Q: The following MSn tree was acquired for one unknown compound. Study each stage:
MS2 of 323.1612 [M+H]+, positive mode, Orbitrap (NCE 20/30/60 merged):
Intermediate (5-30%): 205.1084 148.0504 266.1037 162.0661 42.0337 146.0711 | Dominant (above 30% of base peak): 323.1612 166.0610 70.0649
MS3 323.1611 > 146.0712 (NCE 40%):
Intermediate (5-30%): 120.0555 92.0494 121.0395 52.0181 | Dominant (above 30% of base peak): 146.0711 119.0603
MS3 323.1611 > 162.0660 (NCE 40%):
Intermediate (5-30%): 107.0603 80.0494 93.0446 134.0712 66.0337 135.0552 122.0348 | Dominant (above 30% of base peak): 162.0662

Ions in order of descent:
C17H19N6O+ -(C9H11N3O)-> C8H8N3+
1. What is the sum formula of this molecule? C17H18N6O
2. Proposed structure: CN1CCN(c2ncncc2-c2nc(-c3ccccc3)no2)CC1
